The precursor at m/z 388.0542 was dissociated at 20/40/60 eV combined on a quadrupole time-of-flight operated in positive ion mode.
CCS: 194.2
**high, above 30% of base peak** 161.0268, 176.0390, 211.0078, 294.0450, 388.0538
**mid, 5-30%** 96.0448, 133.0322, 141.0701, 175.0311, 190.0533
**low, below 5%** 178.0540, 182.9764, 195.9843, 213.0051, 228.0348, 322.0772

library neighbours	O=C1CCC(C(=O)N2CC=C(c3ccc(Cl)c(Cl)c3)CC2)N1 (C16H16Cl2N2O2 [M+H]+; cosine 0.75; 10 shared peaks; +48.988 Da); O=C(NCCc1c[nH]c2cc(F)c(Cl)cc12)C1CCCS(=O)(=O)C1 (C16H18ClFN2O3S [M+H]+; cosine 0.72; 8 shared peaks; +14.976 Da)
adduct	[M+H]+
formula	C17H19Cl2NO3S
groups	amide, sulfone, benzene ring, aryl chloride
smiles	O=C(CC1CCS(=O)(=O)C1)N1CC=C(c2ccc(Cl)c(Cl)c2)CC1
name	3-{2-[4-(3,4-dichlorophenyl)-1,2,3,6-tetrahydropyridin-1-yl]-2-oxoethyl}-1lambda6-thiolane-1,1-dione
